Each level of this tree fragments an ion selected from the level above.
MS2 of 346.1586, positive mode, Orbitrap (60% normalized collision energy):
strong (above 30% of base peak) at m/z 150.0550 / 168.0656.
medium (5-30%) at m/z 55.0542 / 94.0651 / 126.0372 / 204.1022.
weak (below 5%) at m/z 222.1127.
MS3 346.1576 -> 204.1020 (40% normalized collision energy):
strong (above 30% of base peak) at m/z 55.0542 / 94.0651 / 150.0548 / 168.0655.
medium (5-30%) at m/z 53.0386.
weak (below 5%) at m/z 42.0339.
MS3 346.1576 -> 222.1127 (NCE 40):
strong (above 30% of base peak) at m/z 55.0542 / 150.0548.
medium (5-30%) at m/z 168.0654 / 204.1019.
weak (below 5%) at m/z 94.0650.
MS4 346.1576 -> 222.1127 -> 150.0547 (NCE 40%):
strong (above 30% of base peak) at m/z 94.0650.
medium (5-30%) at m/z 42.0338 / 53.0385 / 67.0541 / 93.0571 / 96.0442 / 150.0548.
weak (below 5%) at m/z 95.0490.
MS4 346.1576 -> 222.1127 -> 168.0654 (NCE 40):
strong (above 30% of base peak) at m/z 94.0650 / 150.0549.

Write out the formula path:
C18H24N3O2S+ -(C6H10N2S)-> C12H14NO2+
ADDUCT	[M+H]+
FORMULA	C18H23N3O2S
SMILES	Cc1nc(CCNC(=O)c2c(C)cc(C)n(CC3CC3)c2=O)cs1
